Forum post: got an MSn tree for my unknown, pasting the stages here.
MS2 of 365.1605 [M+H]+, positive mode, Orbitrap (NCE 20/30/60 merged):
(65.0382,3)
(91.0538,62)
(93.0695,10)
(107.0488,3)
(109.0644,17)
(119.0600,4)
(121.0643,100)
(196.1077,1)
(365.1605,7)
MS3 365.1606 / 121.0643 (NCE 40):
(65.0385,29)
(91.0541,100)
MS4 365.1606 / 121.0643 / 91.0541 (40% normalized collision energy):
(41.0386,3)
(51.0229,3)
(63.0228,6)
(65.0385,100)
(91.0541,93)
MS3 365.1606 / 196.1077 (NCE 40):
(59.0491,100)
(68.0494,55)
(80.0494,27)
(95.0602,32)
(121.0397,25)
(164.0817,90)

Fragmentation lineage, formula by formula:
C20H21N4O3+, minus C12H12N4O2 gives C8H9O+, minus CH2O gives C7H7+
1. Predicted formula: C20H20N4O3
2. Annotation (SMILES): COc1ccccc1Cn1cnc2cc(C(=O)N3CCNC(=O)C3)ccc21
